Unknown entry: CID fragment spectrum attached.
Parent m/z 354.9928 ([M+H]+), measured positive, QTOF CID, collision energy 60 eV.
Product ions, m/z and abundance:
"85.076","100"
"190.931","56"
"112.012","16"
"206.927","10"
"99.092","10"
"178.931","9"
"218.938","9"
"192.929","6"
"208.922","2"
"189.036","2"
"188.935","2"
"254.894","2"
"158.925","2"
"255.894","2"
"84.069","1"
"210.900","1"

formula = C11H13BrF2N2O2S
smiles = CC1CNCCN1S(=O)(=O)c1cc(Br)c(F)cc1F
